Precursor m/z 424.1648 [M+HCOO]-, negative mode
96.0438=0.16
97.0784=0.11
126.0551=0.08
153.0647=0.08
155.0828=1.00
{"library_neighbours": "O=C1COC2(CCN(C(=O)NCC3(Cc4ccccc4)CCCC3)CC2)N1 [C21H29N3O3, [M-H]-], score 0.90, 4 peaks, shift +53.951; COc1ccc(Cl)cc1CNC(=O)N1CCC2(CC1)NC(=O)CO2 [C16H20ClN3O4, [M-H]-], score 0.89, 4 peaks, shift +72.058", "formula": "C19H26ClN3O3", "precursor_ion": "C20H27ClN3O5-", "groups": "lactam, urea, benzene ring, piperidine, aryl chloride", "smiles": "CC(C)C(CNC(=O)N1CCC2(CC1)NC(=O)CO2)c1ccc(Cl)cc1", "instrument": "Bruker timsTOF Pro 2", "collision_energy": "60 eV", "ccs": "198.4"}
